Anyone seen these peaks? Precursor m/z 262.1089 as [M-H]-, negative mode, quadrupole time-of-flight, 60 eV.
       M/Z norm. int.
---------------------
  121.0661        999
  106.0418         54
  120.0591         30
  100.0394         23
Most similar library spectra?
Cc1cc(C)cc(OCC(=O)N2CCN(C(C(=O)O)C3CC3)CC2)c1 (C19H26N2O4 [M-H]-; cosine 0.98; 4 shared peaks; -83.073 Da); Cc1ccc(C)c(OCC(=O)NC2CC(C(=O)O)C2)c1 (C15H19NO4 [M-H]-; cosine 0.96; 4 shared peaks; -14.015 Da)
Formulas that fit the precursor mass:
C14H17NO4 (+1.6 ppm), C11H18FNO5 (-2.8 ppm), C15H13N5 (-3.5 ppm), C12H14FN5O (-7.8 ppm); 14 CHNOPSFCl formulas within 10 ppm
Neutral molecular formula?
C14H17NO4
Molecular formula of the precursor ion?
C14H16NO4-
Deduced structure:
c1cc(C)cc(OCC(=O)NC2(C(=O)O)CC2)c1C
